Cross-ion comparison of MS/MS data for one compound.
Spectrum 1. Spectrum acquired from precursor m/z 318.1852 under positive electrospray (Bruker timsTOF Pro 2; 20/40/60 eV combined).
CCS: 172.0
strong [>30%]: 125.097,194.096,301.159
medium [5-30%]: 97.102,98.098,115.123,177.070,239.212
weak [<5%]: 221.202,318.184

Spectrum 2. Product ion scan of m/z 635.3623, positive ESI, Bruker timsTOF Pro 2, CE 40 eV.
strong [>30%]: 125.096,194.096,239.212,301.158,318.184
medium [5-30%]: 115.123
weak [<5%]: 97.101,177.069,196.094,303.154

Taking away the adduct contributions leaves 317.1779 from 318.1852 as [M+H]+; 317.1775 from 635.3623 as [2M+H]+.
Give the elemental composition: C14H27N3O3S
MS2 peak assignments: from the [M+H]+ precursor, 301.159 C14H25N2O3S+, 239.212 C14H27N2O+, 125.097 C8H13O+, 115.123 C6H15N2+, 97.102 C7H13+
What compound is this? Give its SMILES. CC1(C)C(C(=O)N2CCCC(CNS(N)(=O)=O)C2)C1(C)C
